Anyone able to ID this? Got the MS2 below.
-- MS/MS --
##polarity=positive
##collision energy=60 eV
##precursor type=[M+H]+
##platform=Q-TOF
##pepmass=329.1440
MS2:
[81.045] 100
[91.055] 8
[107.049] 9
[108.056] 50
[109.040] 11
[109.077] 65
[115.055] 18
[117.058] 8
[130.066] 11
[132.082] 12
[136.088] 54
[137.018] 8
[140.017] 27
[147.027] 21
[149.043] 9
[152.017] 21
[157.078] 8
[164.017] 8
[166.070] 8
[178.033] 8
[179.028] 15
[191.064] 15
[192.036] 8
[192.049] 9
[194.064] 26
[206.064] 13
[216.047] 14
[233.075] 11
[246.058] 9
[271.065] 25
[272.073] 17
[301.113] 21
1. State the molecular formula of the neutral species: C17H20N4OS
2. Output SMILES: CCn1ccnc1Cc1nc2sc3c(c2c(=O)[nH]1)CCCCC3
